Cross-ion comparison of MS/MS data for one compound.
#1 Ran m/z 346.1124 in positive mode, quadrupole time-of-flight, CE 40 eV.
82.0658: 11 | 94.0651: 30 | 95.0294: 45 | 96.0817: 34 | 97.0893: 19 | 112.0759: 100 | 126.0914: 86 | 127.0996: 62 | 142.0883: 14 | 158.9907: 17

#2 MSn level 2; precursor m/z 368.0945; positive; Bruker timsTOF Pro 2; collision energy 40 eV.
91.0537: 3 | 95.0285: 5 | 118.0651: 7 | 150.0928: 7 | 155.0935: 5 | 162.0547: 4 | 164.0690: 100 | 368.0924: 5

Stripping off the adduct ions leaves 345.1051 from 346.1124 as [M+H]+, 345.1053 from 368.0945 as [M+Na]+.
formula	C15H20FNO5S
fragments	from the [M+Na]+ precursor, 164.0690 C7H11NNaO2+, 155.0935 C8H13NO2+, 95.0285 C6H4F+
smiles	C1CCN(S(=O)(=O)c2cccc(F)c2)C(COC)(C(=O)OC)C1
